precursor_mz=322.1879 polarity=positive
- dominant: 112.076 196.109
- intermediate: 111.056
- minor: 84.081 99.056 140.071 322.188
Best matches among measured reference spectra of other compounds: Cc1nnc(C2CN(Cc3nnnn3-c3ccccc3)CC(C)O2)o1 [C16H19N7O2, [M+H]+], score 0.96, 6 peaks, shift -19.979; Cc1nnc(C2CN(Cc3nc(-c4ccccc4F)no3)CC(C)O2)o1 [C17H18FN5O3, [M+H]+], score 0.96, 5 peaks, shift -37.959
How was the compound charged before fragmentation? [M+H]+
What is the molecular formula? C15H23N5O3
Contained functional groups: tertiary amine; morpholine
Structure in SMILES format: CC1CN(Cc2nc(CC(C)C)no2)CC(c2nnc(C)o2)O1
Instrument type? Bruker timsTOF Pro 2
Energy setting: stepped 20/40/60 eV
CCS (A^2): 172.3
